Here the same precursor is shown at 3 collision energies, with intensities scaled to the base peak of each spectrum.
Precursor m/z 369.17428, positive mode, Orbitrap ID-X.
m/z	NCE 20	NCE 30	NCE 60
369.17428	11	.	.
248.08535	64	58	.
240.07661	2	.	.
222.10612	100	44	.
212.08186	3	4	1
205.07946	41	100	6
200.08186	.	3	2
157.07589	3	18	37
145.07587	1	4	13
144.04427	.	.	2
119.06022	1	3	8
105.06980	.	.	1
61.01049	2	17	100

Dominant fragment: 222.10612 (C11H16N3S+) at low energy, 61.01049 (C2H5S+) at high energy.
{"adduct": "[M+H]+", "fragments": "248.08535 C12H14N3OS+, 222.10612 C11H16N3S+, 205.07946 C11H13N2S+, 157.07589 C10H9N2+, 145.07587 C9H9N2+, 61.01049 C2H5S+", "formula": "C20H24N4OS", "smiles": "CSCCC(NC(=O)NCCc1ccccc1)c1nc2ccccc2[nH]1"}
